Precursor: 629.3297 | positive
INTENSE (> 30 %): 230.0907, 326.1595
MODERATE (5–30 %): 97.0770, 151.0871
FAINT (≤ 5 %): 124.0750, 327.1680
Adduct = [2M+Na]+
Formula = C15H21N5O2
Smiles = Cc1cc(C)n(CCC(=O)N2CCCC2c2noc(C)n2)n1
Name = 3-(3,5-dimethyl-1H-pyrazol-1-yl)-1-[2-(5-methyl-1,2,4-oxadiazol-3-yl)pyrrolidin-1-yl]propan-1-one
Instrument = Bruker timsTOF Pro 2
Collision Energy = 60 eV
Ccs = 236.5
